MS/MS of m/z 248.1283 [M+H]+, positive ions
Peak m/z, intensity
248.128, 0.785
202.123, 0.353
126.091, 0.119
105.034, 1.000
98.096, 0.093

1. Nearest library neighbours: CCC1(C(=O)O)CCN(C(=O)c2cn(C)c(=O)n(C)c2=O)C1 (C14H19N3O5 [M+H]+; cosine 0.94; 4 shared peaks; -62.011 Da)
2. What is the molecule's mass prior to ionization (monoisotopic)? 247.1208
3. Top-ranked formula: C14H17NO3
4. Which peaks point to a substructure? 105.034 = benzoyl
5. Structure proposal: C1(C)(C(=O)O)CCN(C(=O)c2ccccc2)CC1
6. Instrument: Orbitrap ID-X
7. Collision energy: NCE 20
